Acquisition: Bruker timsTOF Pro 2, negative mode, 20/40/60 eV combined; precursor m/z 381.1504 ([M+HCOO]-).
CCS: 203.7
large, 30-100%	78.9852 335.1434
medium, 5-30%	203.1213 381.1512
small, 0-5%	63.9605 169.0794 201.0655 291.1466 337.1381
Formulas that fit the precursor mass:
C15H29O4PS (-0.7 ppm), C17H24N2O3S (+4.3 ppm), C14H28N2O3S2 (-5.8 ppm), C12H25ClN6OS (+6.8 ppm); 47 CHNOPSFCl formulas within 10 ppm
Molecular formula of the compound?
C17H24N2O3S
Peak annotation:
335.1434 C17H23N2O3S-; 203.1213 C9H19N2OS-; 78.9852 CH3O2S-
Translate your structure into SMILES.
CS(=O)(=O)C1CCN(C(=O)NCC2CC(c3ccccc3)C2)C1
